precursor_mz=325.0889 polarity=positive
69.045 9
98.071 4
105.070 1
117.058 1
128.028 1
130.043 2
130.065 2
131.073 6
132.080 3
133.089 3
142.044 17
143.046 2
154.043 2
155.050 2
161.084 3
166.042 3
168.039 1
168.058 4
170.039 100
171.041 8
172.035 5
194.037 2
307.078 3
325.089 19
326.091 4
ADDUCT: [M+H]+
FORMULA: C14H17ClN4OS
FRAGMENTS: 168.058 C9H11ClN+, 142.044 C5H8N3S+, 131.073 C9H9N+
SMILES: Cc1cc(C)c(NC(=O)CSc2nnc(C)n2C)c(Cl)c1
INSTRUMENT: Bruker timsTOF Pro 2
COLLISION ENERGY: 20/40/60 eV combined
CCS: 174.3
